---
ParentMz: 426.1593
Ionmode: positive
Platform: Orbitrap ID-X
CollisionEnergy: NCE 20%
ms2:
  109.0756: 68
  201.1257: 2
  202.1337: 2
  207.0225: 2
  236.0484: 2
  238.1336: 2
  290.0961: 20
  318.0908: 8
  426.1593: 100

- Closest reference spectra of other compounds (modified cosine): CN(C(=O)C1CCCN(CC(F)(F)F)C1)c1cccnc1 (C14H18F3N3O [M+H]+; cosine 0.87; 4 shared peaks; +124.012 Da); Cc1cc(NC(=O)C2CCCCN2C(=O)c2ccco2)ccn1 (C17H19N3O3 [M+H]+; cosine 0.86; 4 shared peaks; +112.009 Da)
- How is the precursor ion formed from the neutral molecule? [M+H]+
- MolecularFormula: C21H23N5O3S
- Formula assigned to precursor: C21H24N5O3S+
- SMILES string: Cc1ccc(NC(=O)C2CCCN(S(=O)(=O)c3cnn(-c4ccccc4)c3)C2)nc1
